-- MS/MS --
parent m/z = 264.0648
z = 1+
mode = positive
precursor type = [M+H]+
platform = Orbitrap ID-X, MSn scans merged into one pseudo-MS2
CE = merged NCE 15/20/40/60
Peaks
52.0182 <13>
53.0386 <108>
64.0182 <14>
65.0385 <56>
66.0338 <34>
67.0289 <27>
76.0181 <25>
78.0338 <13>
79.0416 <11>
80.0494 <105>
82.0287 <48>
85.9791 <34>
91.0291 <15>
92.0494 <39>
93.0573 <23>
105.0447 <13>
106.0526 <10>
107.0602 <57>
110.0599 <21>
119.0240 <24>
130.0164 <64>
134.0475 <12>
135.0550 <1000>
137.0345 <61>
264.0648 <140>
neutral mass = 263.0574
fragments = 135.0550 C7H7N2O+; 130.0164 C4H5ClN3+; 107.0602 C6H7N2+; 92.0494 C6H6N+; 80.0494 C5H6N+
formula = C11H10ClN5O
groups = urea; pyridine; aryl chloride
smiles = n1c(Cl)cncc1NC(=O)Nc1ccc(C)nc1
